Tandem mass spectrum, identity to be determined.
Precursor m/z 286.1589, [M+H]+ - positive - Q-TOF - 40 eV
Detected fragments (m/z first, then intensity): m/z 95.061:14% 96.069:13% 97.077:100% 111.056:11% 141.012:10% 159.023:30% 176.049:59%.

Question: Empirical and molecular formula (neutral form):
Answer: C13H23N3O2S
Question: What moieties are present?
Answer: sulfonamide, pyrazole
Question: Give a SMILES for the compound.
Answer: CCC1CCCC(NS(=O)(=O)c2c(C)n[nH]c2C)C1
